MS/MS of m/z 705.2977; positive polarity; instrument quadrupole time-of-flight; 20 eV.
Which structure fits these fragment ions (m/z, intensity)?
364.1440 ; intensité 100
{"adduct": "[2M+Na]+", "neutral_mass": "341.1540", "formula": "C19H20FN3O2", "precursor_ion": "C38H40F2N6NaO4+"}
